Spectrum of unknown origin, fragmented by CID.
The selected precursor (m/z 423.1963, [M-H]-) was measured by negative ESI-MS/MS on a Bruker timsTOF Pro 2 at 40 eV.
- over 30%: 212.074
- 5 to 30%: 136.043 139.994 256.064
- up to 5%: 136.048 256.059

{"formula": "C21H32N2O5S", "smiles": "CCN(CC)S(=O)(=O)c1ccc(C(=O)OCC(=O)NC2CCCC(C)C2C)cc1", "name": "[(2,3-dimethylcyclohexyl)carbamoyl]methyl 4-(diethylsulfamoyl)benzoate"}
